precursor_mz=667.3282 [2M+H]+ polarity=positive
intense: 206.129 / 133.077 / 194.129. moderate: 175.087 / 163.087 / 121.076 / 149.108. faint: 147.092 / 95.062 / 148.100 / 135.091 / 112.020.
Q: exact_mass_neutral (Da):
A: 333.1601
Q: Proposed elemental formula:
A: C16H20FN5O2
Q: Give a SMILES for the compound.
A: CN1C(=O)CCC(CNC(=O)c2cc(F)c[nH]2)C1c1cnn(C)c1
Q: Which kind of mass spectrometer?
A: Bruker timsTOF Pro 2
Q: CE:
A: 60 eV
Q: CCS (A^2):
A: 263.0
